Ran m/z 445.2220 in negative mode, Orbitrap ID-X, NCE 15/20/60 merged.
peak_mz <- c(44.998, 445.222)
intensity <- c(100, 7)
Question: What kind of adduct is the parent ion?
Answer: [M+HCOO]-
Question: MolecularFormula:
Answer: C24H32O5
Question: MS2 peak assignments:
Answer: 44.998 CHO2-
Question: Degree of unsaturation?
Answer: 9
Question: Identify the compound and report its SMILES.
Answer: CCC(=O)OC1(C(C)=O)CCC2C3CCC4=CC(=O)C=CC4(C)C3C(O)CC21C
Question: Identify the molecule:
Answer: deprodone propionate
